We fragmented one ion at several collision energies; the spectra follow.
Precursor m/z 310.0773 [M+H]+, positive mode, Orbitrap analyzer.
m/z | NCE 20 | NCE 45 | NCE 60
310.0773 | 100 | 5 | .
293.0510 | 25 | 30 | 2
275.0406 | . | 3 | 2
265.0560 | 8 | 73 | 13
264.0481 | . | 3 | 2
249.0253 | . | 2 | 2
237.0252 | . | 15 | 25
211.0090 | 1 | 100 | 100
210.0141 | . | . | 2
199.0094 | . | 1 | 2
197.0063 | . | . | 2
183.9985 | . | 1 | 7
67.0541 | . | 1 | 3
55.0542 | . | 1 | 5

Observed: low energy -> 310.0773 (C14H17ClN3OS+) base peak; high energy -> 211.0090 (C9H8ClN2S+) base peak.
Fragment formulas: 293.0510 C14H14ClN2OS+; 265.0560 C13H14ClN2S+; 237.0252 C11H10ClN2S+; 211.0090 C9H8ClN2S+. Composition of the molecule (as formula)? C14H16ClN3OS. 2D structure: Cc1cc(Cl)cc2sc(N3CCC(C(N)=O)CC3)nc12. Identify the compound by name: 1-(6-Chloro-4-methyl-1,3-benzothiazol-2-yl)piperidine-4-carboxamide.
